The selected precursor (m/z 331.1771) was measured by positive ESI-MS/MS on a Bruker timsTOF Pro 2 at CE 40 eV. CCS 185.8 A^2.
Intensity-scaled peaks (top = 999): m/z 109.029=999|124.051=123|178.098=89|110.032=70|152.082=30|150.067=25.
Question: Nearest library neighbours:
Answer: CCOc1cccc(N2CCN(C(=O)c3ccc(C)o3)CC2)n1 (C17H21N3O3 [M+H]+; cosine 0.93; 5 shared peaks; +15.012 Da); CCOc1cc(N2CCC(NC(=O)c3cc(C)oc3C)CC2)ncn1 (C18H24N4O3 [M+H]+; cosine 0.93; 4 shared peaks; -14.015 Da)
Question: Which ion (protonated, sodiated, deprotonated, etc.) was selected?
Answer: [M+H]+
Question: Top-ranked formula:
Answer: C17H22N4O3
Question: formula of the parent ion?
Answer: C17H23N4O3+
Question: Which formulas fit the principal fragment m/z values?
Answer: 178.098 C9H12N3O+; 152.082 C7H10N3O+; 124.051 C5H6N3O+; 109.029 C6H5O2+
Question: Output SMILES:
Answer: CCOc1cc(N2CCC(NC(=O)c3ccoc3C)CC2)ncn1
